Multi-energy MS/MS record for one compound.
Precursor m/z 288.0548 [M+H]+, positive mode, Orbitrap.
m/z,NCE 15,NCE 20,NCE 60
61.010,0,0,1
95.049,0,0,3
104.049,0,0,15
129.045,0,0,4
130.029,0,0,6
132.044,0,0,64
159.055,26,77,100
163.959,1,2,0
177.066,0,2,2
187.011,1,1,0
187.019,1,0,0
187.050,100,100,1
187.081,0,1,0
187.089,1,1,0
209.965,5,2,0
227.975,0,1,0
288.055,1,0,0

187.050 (C10H7N2O2+) is most intense at low collision energy but is overtaken by 159.055 (C9H7N2O+) at high collision energy.
fragments	187.050 C10H7N2O2+, 159.055 C9H7N2O+
formula	C12H9N5O2S
smiles	O=C(Cn1ncc2ccccc2c1=O)Nc1nncs1
name	2-(1-oxophthalazin-2(1H)-yl)-N-(1,3,4-thiadiazol-2-yl)acetamide
